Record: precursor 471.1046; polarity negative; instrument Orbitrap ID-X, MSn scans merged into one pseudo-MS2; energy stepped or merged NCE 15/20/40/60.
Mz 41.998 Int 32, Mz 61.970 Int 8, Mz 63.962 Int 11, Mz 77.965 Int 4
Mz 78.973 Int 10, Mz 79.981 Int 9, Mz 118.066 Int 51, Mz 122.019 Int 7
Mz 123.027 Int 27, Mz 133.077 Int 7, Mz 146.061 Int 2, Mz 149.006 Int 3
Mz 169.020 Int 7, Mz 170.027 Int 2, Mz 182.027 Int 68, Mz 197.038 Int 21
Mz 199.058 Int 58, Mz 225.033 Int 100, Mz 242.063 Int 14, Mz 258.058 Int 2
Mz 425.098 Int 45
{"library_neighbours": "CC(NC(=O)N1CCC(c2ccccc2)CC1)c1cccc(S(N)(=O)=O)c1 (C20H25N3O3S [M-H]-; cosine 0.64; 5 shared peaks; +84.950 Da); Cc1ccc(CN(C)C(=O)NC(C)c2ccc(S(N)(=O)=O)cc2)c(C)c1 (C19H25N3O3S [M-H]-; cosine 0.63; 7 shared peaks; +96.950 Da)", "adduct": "[M+HCOO]-", "candidate_formulas": "C18H26F3O2PS2 (0.0 ppm), C9H16ClF5N10O2 (-0.6 ppm), C22H22N2O3S2 (-1.8 ppm), C12H23ClF4N6S2 (+3.2 ppm); 137 CHNOPSFCl formulas within 5 ppm", "formula": "C22H22N2O3S2", "class": "Benzenoids > Benzene and substituted derivatives > Benzenesulfonamides", "groups": "amide, sulfonamide, thioether, benzene ring", "smiles": "NS(=O)(=O)c1ccc(CCNC(=O)C(Sc2ccccc2)c2ccccc2)cc1"}
